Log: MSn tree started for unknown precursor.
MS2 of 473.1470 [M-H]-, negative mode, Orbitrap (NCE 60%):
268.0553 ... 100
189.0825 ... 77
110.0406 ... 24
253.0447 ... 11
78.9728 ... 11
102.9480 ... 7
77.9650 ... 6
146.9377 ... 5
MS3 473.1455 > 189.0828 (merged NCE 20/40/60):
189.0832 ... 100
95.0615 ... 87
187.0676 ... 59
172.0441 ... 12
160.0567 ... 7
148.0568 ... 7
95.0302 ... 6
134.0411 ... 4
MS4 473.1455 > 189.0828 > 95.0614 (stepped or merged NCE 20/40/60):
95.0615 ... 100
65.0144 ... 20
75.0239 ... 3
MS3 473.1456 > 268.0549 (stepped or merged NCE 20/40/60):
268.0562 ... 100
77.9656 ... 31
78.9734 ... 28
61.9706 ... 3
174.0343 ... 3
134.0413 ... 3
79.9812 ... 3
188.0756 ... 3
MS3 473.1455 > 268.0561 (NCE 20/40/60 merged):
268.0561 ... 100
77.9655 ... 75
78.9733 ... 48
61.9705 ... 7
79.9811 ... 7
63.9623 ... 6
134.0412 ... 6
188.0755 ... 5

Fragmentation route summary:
C23H23F2N4O3S- -(C12H12FNO)-> C11H11FN3O2S-
Neutral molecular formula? C23H24F2N4O3S. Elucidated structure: O=S(=O)(c1c(C)nn(-c2ccc(F)cc2)c1C)N1CCC(C(=O)Nc2ccccc2F)CC1.
